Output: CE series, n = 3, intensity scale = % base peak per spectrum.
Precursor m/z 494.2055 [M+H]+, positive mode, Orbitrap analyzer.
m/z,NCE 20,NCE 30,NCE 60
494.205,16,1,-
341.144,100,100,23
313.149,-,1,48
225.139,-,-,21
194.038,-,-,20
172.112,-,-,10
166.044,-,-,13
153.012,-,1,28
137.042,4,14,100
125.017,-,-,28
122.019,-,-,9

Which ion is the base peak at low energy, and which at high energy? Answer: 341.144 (C18H21N4OS+) and 137.042 (C8H9S+), respectively.
{"fragments": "341.144 C18H21N4OS+, 313.149 C17H21N4S+, 194.038 C8H8N3OS+, 166.044 C7H8N3S+, 153.012 C6H5N2OS+, 137.042 C8H9S+, 125.017 C5H5N2S+", "formula": "C26H31N5OS2", "smiles": "CSc1ccc(CNC(=O)CSc2nccc(N3CCN(c4cc(C)ccc4C)CC3)n2)cc1"}
